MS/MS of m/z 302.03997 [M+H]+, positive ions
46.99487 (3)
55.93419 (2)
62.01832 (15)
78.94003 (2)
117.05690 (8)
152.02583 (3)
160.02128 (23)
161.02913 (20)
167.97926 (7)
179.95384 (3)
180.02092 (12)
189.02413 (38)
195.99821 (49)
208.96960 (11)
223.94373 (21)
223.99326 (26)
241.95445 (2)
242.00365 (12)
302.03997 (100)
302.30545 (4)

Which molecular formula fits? C16H12ClNOS. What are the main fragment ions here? 223.99326 C10H7ClNOS+, 195.99821 C9H7ClNS+, 189.02413 C10H7NOS+, 161.02913 C9H7NS+, 160.02128 C9H6NS+. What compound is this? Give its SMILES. c1cccc(Sc2c(Cl)c3ccccc3n(C)c2=O)c1. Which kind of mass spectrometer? Orbitrap ID-X. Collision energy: merged NCE 20/30/45/60.
